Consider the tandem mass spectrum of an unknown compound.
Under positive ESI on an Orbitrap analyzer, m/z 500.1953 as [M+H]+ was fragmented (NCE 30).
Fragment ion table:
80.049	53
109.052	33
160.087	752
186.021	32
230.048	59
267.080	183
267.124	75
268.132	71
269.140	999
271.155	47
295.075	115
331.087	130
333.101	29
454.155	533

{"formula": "C24H29N5O5S", "smiles": "CCOC(=O)c1c(C)[nH]c(C)c1S(=O)(=O)N1CCC(C(=O)N2CCn3c2nc2ccccc23)CC1"}
